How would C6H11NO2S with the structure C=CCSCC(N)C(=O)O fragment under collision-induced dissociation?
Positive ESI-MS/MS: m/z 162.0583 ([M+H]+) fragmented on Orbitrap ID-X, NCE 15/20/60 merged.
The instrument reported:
**above 30% of base peak** 73.0105 [C3H5S+] 145.0319 [C6H9O2S+]
**5-30%** 41.0385 [C3H5+] 44.9793 [CHS+]
**below 5%** 58.9948 [C2H3S+] 74.0057 [C2H4NS+]
